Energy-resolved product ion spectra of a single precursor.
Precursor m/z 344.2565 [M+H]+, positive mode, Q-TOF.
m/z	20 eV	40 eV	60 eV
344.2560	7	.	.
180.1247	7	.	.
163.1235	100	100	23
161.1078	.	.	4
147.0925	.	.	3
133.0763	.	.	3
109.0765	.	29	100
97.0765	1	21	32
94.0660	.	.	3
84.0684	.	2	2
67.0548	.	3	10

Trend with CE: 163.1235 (C10H15N2+) dominant early, 109.0765 (C6H9N2+) dominant late.
Q: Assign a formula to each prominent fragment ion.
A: 163.1235 C10H15N2+, 109.0765 C6H9N2+, 97.0765 C5H9N2+
Q: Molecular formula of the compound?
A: C18H29N7
Q: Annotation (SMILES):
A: Cc1nc(CN2CCN(Cc3cn(C)nc3C3CCCC3)CC2)n[nH]1
